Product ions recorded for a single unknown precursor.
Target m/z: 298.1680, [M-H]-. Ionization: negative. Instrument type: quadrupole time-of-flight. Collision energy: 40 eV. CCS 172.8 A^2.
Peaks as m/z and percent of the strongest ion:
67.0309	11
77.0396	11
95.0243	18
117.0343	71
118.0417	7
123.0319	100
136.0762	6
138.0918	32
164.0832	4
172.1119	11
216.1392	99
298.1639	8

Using [M-H]-, the arithmetic 298.1680 + 1.0073 gives 299.1753 Da for M.
Within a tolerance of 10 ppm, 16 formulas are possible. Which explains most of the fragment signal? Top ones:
C13H22FN5O2 -1.6 ppm, 100%
C16H21N5O +2.2 ppm, 100%
C14H26N3O2P -3.3 ppm, 100%
Result: C16H21N5O (+2.2 ppm, RDBE 9). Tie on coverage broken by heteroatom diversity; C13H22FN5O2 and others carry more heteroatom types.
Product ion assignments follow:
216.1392 C14H18NO-, loss of C2H2N4
172.1119 C12H14N-, loss of C4H6N4O
138.0918 C8H12NO-, loss of C8H8N4
136.0762 C8H10NO-, loss of C8H10N4
123.0319 C4H3N4O-, loss of C12H17N
117.0343 C8H5O-, loss of C8H15N5
77.0396 C6H5-, loss of C10H15N5O
Note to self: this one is CC1CCC(c2ccccc2)N(C(=O)CCc2nn[nH]n2)C1, C16H21N5O.
